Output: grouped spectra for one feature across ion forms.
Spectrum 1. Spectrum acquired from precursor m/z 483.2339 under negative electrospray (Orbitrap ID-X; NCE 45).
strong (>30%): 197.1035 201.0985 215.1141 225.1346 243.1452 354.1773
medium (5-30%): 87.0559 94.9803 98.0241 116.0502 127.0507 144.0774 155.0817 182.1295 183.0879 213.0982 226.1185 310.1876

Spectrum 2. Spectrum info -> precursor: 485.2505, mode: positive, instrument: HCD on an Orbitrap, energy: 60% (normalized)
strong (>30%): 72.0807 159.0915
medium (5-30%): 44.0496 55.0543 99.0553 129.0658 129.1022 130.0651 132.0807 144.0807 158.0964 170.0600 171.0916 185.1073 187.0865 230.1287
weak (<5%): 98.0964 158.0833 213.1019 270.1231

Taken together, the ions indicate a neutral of 484.2412 from 483.2339 as [M-H]-, 484.2432 from 485.2505 as [M+H]+.
{"formula": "C24H32N6O5", "fragments": "from the [M+H]+ precursor, 159.0915 C10H11N2+; 132.0807 C9H10N+; 130.0651 C9H8N+; 72.0807 C4H10N+", "class": "Carboxylic acids and derivatives", "smiles": "CC1NC(=O)C(Cc2c[nH]c3ccccc23)NC(=O)C(C)NC(=O)C(C(C)C)NC(=O)CNC1=O", "name": "Segetalin b", "main_family": "Caryophyllaceae"}
